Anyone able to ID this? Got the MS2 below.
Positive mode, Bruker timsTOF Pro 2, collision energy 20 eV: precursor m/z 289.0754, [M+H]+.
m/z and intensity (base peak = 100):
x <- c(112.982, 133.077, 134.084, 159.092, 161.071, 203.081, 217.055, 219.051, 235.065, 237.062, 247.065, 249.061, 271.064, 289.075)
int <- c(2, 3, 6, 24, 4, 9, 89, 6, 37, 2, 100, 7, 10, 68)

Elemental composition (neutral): C13H12N4O2S. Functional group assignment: amide, lactam, benzene ring. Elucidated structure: c12ccccc1N(C)C(=O)CCN2C(=O)c1cnsn1.
